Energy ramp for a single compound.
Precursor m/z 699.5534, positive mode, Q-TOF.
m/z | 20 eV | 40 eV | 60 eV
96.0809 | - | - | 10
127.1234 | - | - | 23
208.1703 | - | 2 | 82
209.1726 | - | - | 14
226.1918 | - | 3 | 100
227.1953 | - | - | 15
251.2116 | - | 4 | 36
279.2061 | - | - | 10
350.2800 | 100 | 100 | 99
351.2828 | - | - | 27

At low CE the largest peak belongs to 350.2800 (C20H36N3O2+); by high CE, 226.1918 (C12H24N3O+) is largest.
Adduct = [2M+H]+
Formula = C20H35N3O2
Smiles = CC1CN(C(=O)CC2CCCCC2)CC1CNCC(=O)NCC1CC1
